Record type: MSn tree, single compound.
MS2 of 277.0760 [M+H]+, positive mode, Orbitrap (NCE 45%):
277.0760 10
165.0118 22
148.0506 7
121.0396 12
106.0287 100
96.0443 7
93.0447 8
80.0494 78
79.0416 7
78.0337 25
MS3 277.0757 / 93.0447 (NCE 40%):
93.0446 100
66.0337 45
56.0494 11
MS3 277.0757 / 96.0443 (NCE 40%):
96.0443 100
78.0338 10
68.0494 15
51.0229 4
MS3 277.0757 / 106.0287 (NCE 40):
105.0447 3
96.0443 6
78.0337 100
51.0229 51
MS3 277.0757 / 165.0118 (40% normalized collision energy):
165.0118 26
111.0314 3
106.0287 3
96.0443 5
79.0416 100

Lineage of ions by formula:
C12H13N4O2S+, minus C7H8N2O2S gives C5H5N2+
C12H13N4O2S+, minus C6H9N3OS gives C6H4NO+
C12H13N4O2S+, minus C5H8N2O gives C7H5N2OS+
formula: C12H12N4O2S
smiles: O=C(Nc1nnc(C2CCOC2)s1)c1cccnc1
